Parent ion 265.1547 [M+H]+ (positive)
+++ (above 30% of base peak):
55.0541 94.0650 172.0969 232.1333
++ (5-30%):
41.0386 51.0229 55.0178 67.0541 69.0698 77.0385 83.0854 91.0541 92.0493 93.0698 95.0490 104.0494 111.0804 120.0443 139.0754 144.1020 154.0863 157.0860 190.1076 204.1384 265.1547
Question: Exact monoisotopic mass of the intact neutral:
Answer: 264.1474
Question: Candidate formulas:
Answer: C14H20N2O3 (+0.1 ppm), C12H22F2N2S (+0.9 ppm), C7H20N8OS (-2.5 ppm), C8H21N6O2P (+4.0 ppm), C11H21FN2O4 (-4.2 ppm); 6 CHNOPSFCl formulas within 5 ppm
Question: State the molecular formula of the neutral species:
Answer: C14H20N2O3
Question: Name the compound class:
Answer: Benzenoids / Benzene and substituted derivatives
Question: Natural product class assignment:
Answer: Amino acids and Peptides; Small peptides
Question: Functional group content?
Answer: amide; benzene ring
Question: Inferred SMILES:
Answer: O=C(CCCCCCC(=O)Nc1ccccc1)NO
Question: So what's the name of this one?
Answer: Vorinostat
Question: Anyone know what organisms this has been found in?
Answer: Humicola fuscoatra
Question: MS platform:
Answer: Orbitrap ID-X, MSn scans merged into one pseudo-MS2
Question: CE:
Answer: merged NCE 15/20/40/60
